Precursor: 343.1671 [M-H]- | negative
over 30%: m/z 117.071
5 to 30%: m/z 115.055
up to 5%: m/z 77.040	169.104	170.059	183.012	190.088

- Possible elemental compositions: C19H24N2O4 (+2.2 ppm), C17H26F2N2OS (+2.9 ppm), C14H24F4N2O3 (+6.0 ppm); 52 CHNOPSFCl formulas within 10 ppm
- Provide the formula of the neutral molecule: C19H24N2O4
- Predicted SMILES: O=C(O)C1CN(C(=O)CN2CCCCCC2=O)CC1c1ccccc1
- Which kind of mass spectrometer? Bruker timsTOF Pro 2
- Which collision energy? 60 eV
- Collision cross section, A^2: 185.1
